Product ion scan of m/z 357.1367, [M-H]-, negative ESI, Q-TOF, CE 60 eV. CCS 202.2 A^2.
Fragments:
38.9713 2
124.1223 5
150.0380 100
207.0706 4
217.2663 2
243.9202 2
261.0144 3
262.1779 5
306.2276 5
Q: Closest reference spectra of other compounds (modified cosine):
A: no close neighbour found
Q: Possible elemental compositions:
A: C18H19FN4O3 (-0.4 ppm), C21H18N4O2 (+2.8 ppm), C15H25F3O4S (+3.9 ppm), C18H28ClO3P (-6.9 ppm), C15H29Cl2FN2S (+7.6 ppm); 76 CHNOPSFCl formulas within 10 ppm
Q: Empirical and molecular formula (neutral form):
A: C18H19FN4O3
Q: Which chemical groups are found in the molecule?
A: amide; benzene ring; pyrazole; aryl fluoride
Q: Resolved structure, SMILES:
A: c1c(F)ccc2onc(CC(=O)NC3CCOC3c3ccnn3CC)c12
Q: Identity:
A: N-[(2S,3S)-2-(1-ethyl-1H-pyrazol-5-yl)oxolan-3-yl]-2-(5-fluoro-1,2-benzoxazol-3-yl)acetamide
